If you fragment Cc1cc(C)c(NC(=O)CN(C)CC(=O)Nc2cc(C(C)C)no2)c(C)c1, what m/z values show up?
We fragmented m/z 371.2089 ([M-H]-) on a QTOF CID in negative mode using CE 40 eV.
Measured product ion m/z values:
125.0721|100.0 C6H9N2O-
127.0514|2.8 C5H7N2O2-
134.0975|21.0 C9H12N-
144.0821|7.3 C10H10N-
172.0772|9.3 C11H10NO-
174.0918|8.4 C11H12NO-
196.1089|3.3 C9H14N3O2-
199.1246|5.0 C13H15N2-
205.1347|3.9 C12H17N2O-
208.1100|3.3 C10H14N3O2-
217.1340|7.3 C13H17N2O-
